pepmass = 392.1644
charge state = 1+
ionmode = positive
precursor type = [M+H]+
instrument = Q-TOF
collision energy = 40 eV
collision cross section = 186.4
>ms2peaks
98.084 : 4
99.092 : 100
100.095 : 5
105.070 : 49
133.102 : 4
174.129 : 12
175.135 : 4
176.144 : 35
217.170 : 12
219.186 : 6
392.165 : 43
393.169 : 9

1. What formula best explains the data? C19H25N3O4S
2. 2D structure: Cc1ccccc1CCCN1CCN(S(=O)(=O)c2ccc(C(N)=O)o2)CC1
3. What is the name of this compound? 5-({4-[3-(2-methylphenyl)propyl]piperazin-1-yl}sulfonyl)furan-2-carboxamide
